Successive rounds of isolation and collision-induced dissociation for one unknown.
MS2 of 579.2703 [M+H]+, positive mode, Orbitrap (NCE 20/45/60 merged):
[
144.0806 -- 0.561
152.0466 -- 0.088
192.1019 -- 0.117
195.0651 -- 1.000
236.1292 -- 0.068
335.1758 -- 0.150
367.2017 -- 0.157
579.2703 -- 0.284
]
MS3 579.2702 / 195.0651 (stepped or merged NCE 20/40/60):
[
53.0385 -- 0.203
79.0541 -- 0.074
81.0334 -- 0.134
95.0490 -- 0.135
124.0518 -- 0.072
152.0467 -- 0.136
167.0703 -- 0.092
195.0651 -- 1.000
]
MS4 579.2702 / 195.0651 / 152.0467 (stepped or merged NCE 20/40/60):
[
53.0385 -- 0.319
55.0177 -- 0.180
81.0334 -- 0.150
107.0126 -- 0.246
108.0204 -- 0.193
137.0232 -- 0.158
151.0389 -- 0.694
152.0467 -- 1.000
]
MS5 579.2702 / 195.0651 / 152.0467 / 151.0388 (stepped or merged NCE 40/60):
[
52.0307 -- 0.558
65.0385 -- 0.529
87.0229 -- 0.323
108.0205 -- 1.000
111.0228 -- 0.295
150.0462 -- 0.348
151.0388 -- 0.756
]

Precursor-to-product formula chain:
C32H39N2O8+, minus C22H28N2O4 gives C10H11O4+, minus C2H3O gives C8H8O3+, minus H gives C8H7O3+
1. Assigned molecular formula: C32H38N2O8
2. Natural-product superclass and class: Alkaloids > Tryptophan alkaloids
3. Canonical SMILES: COC(=O)C1C2CC3c4[nH]c5ccccc5c4CCN3CC2CC(OC(=O)c2cc(OC)c(OC)c(OC)c2)C1OC
4. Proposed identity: Deserpidine
